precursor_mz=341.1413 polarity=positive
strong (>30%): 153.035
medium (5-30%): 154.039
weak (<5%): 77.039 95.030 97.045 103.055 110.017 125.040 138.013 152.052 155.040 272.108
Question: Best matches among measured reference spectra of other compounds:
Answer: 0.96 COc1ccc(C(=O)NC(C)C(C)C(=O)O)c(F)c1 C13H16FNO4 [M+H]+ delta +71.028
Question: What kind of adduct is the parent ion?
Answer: [M+H]+
Question: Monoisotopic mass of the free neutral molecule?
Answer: 340.1336
Question: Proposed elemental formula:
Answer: C18H17FN4O2
Question: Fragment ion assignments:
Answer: 153.035 C8H6FO2+; 95.030 C6H4F+
Question: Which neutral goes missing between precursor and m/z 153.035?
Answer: C10H12N4
Question: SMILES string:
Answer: c1ncnn1CC(NC(=O)c1cc(F)ccc1OC)c1ccccc1
Question: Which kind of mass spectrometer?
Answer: Bruker timsTOF Pro 2
Question: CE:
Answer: 40 eV
Question: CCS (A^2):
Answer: 182.3
